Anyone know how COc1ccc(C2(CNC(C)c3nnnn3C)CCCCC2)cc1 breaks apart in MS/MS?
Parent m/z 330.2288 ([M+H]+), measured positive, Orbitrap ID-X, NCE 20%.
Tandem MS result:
44.0495:21[C2H6N+] 121.0648:56[C8H9O+] 128.0931:3[C4H10N5+] 135.0805:2[C9H11O+] 203.1433:35[C14H19O+] 246.1855:100[C16H24NO+]
